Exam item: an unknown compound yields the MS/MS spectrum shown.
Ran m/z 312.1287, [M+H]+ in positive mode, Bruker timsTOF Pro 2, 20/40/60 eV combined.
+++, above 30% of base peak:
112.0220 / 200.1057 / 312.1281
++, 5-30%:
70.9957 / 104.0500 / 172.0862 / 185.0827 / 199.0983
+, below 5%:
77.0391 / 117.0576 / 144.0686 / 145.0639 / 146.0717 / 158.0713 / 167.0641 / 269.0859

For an [M+H]+ ion, the uncharged species has mass 312.1287 - 1.0073 = 311.1214 Da.
A 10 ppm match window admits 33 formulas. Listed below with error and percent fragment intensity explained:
C13H18FN5OS -0.6 ppm, 80%
C16H17N5S +3.1 ppm, 82%
C8H21N7O2S2 +5.2 ppm, 72%
C13H21N5S2 -7.8 ppm, 64%
Rather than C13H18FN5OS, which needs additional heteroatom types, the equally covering C16H17N5S is selected (+3.1 ppm, RDBE 11).
Subformula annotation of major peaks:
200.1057 C11H12N4+, loss of C5H6NS
199.0983 C11H11N4+, loss of C5H7NS
185.0827 C10H9N4+, loss of C6H9NS
172.0862 C10H10N3+, loss of C6H8N2S
112.0220 C5H6NS+, loss of C11H12N4
Cleaved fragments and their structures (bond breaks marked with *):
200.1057 *N1CCn2c(nnc2-c2ccccc2)C1
199.0983 *N1CCn2c(nnc2-c2ccccc2)C1
112.0220 *Cc1csc(C)n1
The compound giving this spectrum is 2-methyl-4-({3-phenyl-5H,6H,7H,8H-[1,2,4]triazolo[4,3-a]pyrazin-7-yl}methyl)-1,3-thiazole, C16H17N5S, SMILES Cc1nc(CN2CCn3c(nnc3-c3ccccc3)C2)cs1.
